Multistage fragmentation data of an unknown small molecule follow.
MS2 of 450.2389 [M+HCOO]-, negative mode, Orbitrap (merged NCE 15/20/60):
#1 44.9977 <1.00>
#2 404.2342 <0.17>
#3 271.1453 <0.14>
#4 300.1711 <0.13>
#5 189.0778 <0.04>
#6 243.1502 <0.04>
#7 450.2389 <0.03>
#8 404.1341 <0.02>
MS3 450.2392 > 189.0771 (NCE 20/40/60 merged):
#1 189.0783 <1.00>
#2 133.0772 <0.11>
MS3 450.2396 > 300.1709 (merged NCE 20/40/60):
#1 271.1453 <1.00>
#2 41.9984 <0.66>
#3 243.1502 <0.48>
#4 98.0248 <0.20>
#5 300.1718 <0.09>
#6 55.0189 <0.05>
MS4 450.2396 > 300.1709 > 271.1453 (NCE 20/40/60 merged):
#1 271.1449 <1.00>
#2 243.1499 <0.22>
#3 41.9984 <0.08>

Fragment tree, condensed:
C26H32N3O4- -(C9H10O2)-> C17H22N3O2- -(CH3N)-> C16H19N2O2-
formula: C25H31N3O2
smiles: O=C(NC1CCN(Cc2ccccc2)CC1)C1CC(=O)N(CCc2ccccc2)C1
name: N-(1-BENZYLPIPERIDIN-4-YL)-5-OXO-1-(2-PHENYLETHYL)PYRROLIDINE-3-CARBOXAMIDE
